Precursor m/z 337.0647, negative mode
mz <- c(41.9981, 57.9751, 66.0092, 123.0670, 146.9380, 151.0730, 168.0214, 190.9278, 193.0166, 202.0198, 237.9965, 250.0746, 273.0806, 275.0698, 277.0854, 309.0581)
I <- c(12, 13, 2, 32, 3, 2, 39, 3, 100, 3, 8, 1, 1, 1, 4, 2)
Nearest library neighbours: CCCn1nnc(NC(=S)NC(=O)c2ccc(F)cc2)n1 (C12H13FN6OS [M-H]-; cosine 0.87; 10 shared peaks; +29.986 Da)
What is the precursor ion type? [M-H]-
What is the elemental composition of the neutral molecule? C13H15ClN6OS
Write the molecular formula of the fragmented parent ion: C13H14ClN6OS-
Can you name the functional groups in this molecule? amide; benzene ring; aryl chloride
What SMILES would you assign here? CCCn1nnc(NC(=S)NC(=O)c2ccc(C)cc2Cl)n1
What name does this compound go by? 2-chloro-4-methyl-N-[(2-propyl-2H-tetrazol-5-yl)carbamothioyl]benzamide
Instrument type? Orbitrap ID-X
CE: 20% (normalized)
